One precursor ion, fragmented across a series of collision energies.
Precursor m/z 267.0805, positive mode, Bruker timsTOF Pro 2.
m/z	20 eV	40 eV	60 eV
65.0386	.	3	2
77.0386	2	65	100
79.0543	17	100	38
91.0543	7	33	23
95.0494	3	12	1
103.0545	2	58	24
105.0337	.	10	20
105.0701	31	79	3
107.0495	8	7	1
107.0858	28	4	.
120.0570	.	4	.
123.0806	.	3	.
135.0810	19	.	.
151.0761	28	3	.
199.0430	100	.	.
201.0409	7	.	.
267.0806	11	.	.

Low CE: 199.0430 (C9H11O3S+) most intense. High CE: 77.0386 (C6H5+) most intense.
{"adduct": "[M+H]+", "fragments": "199.0430 C9H11O3S+; 135.0810 C9H11O+; 107.0858 C8H11+; 105.0701 C8H9+; 105.0337 C7H5O+; 103.0545 C8H7+; 91.0543 C7H7+; 79.0543 C6H7+", "formula": "C12H14N2O3S", "name": "1-(5-ethyl-2-methoxybenzenesulfonyl)-1H-imidazole", "smiles": "CCc1ccc(OC)c(S(=O)(=O)n2ccnc2)c1"}
